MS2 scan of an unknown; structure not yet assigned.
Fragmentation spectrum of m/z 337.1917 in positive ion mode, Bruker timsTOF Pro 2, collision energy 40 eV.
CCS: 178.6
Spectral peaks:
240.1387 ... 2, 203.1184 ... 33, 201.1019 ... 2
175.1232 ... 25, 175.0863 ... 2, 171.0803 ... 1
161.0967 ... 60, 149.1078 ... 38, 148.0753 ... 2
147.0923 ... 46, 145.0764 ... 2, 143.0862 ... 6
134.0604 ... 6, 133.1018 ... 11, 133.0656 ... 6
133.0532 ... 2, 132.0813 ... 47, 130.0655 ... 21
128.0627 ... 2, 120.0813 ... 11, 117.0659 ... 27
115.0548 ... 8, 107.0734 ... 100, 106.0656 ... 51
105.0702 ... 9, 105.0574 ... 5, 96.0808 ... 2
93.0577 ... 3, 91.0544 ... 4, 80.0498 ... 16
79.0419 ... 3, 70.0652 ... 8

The [M+H]+ assignment implies a neutral mass of 337.1917 - 1.0073 = 336.1844 Da.
Q: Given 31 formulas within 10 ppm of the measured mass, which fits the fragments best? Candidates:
C18H25FN2O3 -1.5 ppm, 99%
C21H24N2O2 +1.9 ppm, 99%
C14H21FN8O +6.5 ppm, 95%
C18H28N2O2S -8.1 ppm, 99%
Result: C21H24N2O2 (+1.9 ppm, RDBE 11). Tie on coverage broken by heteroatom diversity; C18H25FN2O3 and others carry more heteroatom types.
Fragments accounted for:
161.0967 C11H13O+, loss of C10H12N2O
147.0923 C9H11N2+, loss of C12H14O2
132.0813 C9H10N+, loss of C12H15NO2
107.0734 C7H9N+, loss of C14H16NO2
106.0656 C7H8N+, loss of C14H17NO2
Cleavage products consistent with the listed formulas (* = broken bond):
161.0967 *C(C)Oc1ccc2c(c1)CCC2
147.0923 *N1CCCC1c1ccccn1
132.0813 *CCCC(*)c1ccccn1
107.0734 *CC(*)c1ccccn1
On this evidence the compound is 2-(2,3-dihydro-1H-inden-5-yloxy)-1-[2-(pyridin-2-yl)pyrrolidin-1-yl]propan-1-one (C21H24N2O2), SMILES CC(Oc1ccc2c(c1)CCC2)C(=O)N1CCCC1c1ccccn1.
Record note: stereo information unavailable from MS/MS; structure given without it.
